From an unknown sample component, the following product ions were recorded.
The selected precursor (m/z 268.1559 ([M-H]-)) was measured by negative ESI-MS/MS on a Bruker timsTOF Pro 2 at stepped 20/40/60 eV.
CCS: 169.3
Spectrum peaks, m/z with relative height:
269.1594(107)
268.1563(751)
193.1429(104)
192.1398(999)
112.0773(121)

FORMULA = C14H23NO4
RDBE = 4
SMILES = COCC1(C(=O)O)CCN(C(=O)C2CC2(C)C)CC1
